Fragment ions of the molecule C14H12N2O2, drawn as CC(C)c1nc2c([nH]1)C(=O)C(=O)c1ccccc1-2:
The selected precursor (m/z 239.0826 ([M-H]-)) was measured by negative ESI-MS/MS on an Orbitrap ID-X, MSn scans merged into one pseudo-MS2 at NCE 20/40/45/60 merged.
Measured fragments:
- strong [> 30 %]: 223.0507 [C13H7N2O2-], 239.0818 [C14H11N2O2-]
- medium [5–30 %]: 65.9984, 142.0298, 156.0328, 169.0406 [C10H5N2O-], 195.0560 [C12H7N2O-], 210.0430 [C12H6N2O2-], 224.0585 [C13H8N2O2-]
- weak [≤ 5 %]: 211.0872 [C13H11N2O-]
